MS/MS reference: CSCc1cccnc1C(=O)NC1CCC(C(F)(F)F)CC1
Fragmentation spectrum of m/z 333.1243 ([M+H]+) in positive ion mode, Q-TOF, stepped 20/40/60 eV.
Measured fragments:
(333.125 | 30) (285.122 | 35) (166.033 | 100)
(165.049 | 2) (138.038 | 33) (135.056 | 46)
(117.045 | 3) (111.061 | 2) (107.061 | 24)
(104.050 | 3) (92.050 | 49) (80.050 | 9)
CCS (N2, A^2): 171.9
